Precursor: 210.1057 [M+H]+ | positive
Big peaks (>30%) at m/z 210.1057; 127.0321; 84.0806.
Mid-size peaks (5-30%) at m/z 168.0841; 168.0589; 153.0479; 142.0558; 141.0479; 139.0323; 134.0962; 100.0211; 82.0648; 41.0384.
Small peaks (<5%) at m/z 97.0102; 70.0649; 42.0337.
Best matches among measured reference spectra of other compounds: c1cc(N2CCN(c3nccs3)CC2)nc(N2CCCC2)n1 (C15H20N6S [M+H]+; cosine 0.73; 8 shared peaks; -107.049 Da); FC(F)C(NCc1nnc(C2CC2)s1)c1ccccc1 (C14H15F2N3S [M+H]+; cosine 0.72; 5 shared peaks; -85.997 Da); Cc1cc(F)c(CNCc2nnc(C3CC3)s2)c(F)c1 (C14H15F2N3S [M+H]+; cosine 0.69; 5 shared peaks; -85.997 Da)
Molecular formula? C10H15N3S
What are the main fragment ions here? 142.0558 C6H10N2S+, 127.0321 C5H7N2S+, 84.0806 C5H10N+
Chemical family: Azepines
Enter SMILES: C1Cc2nc(N)sc2CCN1CC=C
State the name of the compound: Talipexole
Instrument: Orbitrap ID-X
Which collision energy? NCE 20/30/60 merged
